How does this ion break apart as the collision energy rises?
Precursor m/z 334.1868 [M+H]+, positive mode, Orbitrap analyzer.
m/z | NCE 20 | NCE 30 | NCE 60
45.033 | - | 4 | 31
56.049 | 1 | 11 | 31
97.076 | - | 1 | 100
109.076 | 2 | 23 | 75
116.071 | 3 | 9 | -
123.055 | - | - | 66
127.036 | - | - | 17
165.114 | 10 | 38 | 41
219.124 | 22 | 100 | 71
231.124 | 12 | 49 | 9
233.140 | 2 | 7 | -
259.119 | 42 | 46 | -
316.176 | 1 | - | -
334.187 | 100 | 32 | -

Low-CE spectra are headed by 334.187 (C16H24N5O3+); high-CE spectra are headed by 97.076 (C5H9N2+).
Fragments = 259.119 C13H15N4O2+; 231.124 C12H15N4O+; 219.124 C11H15N4O+; 123.055 C6H7N2O+; 109.076 C6H9N2+; 97.076 C5H9N2+; 56.049 C3H6N+; 45.033 C2H5O+
Formula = C16H23N5O3
Smiles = CCc1cc(=O)n(CC(=O)NCCOC)c(-n2nc(C)cc2C)n1
